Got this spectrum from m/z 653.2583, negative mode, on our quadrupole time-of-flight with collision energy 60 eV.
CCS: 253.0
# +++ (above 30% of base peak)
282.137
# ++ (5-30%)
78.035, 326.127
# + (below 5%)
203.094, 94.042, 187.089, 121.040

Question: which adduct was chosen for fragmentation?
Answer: [2M-H]-
Question: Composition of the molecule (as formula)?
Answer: C16H17N5O3
Question: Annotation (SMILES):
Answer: O=C(NC1CCCN(c2ncccn2)C1)c1ccc(C(=O)O)nc1
